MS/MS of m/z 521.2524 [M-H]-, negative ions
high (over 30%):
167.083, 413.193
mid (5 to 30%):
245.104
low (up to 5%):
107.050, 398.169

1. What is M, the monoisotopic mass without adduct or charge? 522.2591
2. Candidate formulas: C27H34N6O5 (+1.2 ppm), C24H41ClF2N4O2S (-1.9 ppm), C22H35ClF4N8 (-2.4 ppm), C19H38N8O7S (+2.4 ppm); 134 CHNOPSFCl formulas within 5 ppm
3. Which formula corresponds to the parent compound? C27H34N6O5
4. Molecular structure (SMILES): COc1cc2nc(N3CCN(C(=O)OCc4ccccc4)C(C(=O)NC(C)(C)C)C3)nc(N)c2cc1OC
5. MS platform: Orbitrap ID-X
6. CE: NCE 30
